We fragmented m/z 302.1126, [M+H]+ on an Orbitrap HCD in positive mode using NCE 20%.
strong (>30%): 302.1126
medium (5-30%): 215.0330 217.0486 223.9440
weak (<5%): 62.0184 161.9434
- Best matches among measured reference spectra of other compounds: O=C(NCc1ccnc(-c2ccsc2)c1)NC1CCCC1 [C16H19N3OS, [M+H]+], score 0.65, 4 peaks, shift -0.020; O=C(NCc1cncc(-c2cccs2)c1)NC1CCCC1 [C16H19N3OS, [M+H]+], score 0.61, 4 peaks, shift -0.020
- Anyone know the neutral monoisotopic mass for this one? 301.1049
- Possible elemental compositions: C16H16FN3S (+1.4 ppm), C9H24N3O2PS2 (+1.9 ppm), C15H15N3O4 (-3.1 ppm); 17 CHNOPSFCl formulas within 5 ppm
- Formula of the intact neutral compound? C16H16FN3S
- Fragment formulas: 217.0486 C13H10FS+, 215.0330 C13H8FS+
- Structure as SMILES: Fc1ccc(Sc2ccccc2CNC2=NCCN2)cc1
- Record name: N-(4,5-dihydro-1H-imidazol-2-yl)-N-{2-[(4-fluorophenyl)sulfanyl]benzyl}amine
